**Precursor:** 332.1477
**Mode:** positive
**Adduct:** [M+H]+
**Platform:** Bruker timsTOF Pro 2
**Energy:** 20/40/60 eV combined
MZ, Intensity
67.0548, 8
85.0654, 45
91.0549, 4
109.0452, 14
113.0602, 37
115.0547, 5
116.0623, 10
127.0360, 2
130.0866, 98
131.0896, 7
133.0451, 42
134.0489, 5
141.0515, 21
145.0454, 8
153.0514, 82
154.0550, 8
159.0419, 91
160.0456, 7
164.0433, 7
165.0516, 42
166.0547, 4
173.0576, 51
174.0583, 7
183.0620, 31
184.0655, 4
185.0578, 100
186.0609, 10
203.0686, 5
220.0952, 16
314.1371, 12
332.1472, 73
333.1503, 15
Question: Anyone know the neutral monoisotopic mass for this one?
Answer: 331.1395
Question: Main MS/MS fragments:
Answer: 185.0578 C10H8F3+, 173.0576 C9H8F3+, 165.0516 C10H7F2+, 159.0419 C8H6F3+, 153.0514 C9H7F2+, 130.0866 C6H12NO2+, 113.0602 C6H9O2+, 85.0654 C5H9O+
Question: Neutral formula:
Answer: C16H20F3NO3
Question: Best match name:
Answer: N-{3-hydroxy-1-[3-(trifluoromethyl)phenyl]propyl}oxane-4-carboxamide
Question: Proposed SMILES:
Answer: O=C(NC(CCO)c1cccc(C(F)(F)F)c1)C1CCOCC1
